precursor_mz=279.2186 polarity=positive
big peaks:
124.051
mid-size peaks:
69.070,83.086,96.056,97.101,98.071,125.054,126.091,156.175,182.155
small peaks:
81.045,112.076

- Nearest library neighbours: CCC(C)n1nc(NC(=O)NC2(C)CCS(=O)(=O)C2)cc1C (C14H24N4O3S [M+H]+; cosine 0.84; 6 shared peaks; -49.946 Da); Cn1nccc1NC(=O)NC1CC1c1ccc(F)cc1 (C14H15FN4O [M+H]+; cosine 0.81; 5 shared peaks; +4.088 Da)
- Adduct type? [M+H]+
- Possible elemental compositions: C12H27FN4O2 (-1.7 ppm), C15H26N4O (+2.4 ppm), C14H31ClN2O (-4.2 ppm); 7 CHNOPSFCl formulas within 10 ppm
- Formula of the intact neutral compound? C15H26N4O
- Identify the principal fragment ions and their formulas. 182.155 C11H20NO+, 156.175 C10H22N+, 124.051 C5H6N3O+, 98.071 C4H8N3+, 97.101 C7H13+, 96.056 C4H6N3+, 83.086 C6H11+, 69.070 C5H9+
- Elucidated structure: CC(C)CC1CCCCCN1C(=O)Nc1ccn(C)n1
- Which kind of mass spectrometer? Bruker timsTOF Pro 2
- Collision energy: 40 eV
- Collision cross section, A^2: 169.0
